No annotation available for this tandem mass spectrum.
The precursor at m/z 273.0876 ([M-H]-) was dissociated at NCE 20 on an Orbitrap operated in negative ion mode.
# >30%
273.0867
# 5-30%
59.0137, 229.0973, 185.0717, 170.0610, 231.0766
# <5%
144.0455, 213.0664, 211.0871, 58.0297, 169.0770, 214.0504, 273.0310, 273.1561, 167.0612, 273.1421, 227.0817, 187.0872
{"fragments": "231.0766 C12H11N2O3-, 229.0973 C13H13N2O2-, 185.0717 C11H9N2O-, 170.0610 C11H8NO-, 59.0137 C2H3O2-", "formula": "C14H14N2O4", "class": "Carboxylic acids and derivatives / Amino acids, peptides, and analogues", "groups": "carboxylic acid; amide", "smiles": "CC(=O)NC(Cc1c[nH]c2ccccc(=O)c12)C(=O)O"}
